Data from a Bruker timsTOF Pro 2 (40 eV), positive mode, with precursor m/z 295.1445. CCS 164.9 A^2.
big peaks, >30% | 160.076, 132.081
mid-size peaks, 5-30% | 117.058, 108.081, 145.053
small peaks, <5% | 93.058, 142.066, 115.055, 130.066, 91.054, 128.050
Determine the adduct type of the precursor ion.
[M+H]+
From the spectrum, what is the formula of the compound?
C18H18N2O2
Give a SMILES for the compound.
CN(C(=O)C1CC(=O)N(C)c2ccccc21)c1ccccc1
